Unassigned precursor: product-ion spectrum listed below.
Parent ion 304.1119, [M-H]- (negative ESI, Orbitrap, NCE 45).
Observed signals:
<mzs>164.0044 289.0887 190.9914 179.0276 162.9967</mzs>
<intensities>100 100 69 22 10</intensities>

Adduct [M-H]- -> M = 304.1119 + 1.0073 = 305.1192 Da
21 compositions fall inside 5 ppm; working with C15H19N3O2S (-2.0 ppm; RDBE 8).
Main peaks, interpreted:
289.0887 C14H15N3O2S-, loss of a methyl radical (CH3)
190.9914 C8H3N2O2S-, loss of C7H15N
179.0276 C8H7N2OS-, loss of C7H11NO
164.0044 C7H4N2OS-, loss of C8H14NO
162.9967 C7H3N2OS-, loss of C8H15NO
We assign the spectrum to N-(6-methoxy-1,3-benzothiazol-2-yl)-2-(piperidin-4-yl)acetamide, formula C15H19N3O2S, SMILES C1(CC(=O)Nc2nc3ccc(OC)cc3s2)CCNCC1.
